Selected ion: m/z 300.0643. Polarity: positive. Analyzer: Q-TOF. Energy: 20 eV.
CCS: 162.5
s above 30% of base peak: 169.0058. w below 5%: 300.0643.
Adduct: [M+H]+
Formula: C13H14ClNO5
Fragments: 169.0058 C8H6ClO2+
Smiles: COc1cc(Cl)ccc1C(=O)N1CCOC(C(=O)O)C1
